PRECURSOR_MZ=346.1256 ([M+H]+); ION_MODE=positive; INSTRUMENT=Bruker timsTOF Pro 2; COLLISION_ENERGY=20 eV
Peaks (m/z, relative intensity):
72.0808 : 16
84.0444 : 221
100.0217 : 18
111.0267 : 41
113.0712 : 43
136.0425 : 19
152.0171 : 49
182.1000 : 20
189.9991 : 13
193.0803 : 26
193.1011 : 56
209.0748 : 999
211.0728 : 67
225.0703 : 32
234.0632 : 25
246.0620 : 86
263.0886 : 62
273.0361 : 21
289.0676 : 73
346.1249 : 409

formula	C14H23N3O3S2
smiles	CCN(CC)S(=O)(=O)c1ccc(CCNC(=O)N2CCC2)s1
